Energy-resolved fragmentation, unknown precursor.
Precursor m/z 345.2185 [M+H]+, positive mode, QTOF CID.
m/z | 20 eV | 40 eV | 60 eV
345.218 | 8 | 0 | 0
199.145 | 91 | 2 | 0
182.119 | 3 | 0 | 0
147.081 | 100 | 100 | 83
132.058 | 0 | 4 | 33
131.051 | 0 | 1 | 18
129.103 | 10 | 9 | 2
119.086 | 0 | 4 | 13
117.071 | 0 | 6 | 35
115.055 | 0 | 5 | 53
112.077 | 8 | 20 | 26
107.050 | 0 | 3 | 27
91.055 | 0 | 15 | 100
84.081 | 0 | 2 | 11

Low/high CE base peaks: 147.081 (C10H11O+) / 91.055 (C7H7+).
1. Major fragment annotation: 199.145 C10H19N2O2+; 147.081 C10H11O+; 132.058 C9H8O+; 131.051 C9H7O+; 129.103 C6H13N2O+; 119.086 C9H11+; 117.071 C9H9+; 115.055 C9H7+
2. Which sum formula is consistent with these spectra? C20H28N2O3
3. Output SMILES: COc1cccc2c1CCC2NC(=O)C1CCN(C(=O)C(C)C)CC1
4. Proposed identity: N-(4-methoxy-2,3-dihydro-1H-inden-1-yl)-1-(2-methylpropanoyl)piperidine-4-carboxamide
